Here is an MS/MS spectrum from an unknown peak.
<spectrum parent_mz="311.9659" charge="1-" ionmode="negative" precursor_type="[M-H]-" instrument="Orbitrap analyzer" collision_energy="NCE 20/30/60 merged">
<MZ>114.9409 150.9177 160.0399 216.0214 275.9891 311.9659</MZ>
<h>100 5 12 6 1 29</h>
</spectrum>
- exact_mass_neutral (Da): 312.9731
- What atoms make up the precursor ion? C13H8Cl2NO2S-
- Peak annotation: 160.0399 C9H6NO2-, 150.9177 C4HCl2S-, 114.9409 C4ClS-
- Which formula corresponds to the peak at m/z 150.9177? C4HCl2S-
- Mass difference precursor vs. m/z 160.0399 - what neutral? C4H2Cl2S
- What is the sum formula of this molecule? C13H9Cl2NO2S
- Rings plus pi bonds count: 9
- What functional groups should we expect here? amide, ketone, benzene ring, thiophene, aryl chloride
- Elucidated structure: CC(=O)c1ccc(NC(=O)c2cc(Cl)sc2Cl)cc1
